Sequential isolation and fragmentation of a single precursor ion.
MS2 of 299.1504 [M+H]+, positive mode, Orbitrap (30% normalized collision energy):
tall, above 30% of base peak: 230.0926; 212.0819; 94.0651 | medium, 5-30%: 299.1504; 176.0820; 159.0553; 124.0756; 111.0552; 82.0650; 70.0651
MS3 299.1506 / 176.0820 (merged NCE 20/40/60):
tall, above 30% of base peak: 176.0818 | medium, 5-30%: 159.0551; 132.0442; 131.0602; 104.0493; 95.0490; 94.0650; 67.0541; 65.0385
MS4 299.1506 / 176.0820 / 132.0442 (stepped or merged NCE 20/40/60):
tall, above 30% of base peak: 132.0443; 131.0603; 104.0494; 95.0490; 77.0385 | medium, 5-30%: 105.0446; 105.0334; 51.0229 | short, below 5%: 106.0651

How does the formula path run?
C16H19N4O2+, minus C7H9NO gives C9H10N3O+, minus CH4N2 gives C8H6NO+
FORMULA	C16H18N4O2
SMILES	O=C(Cc1noc(C2CC23CCNC3)n1)Nc1ccccc1
NAME	2-(5-{5-azaspiro[2.4]heptan-1-yl}-1,2,4-oxadiazol-3-yl)-N-phenylacetamide
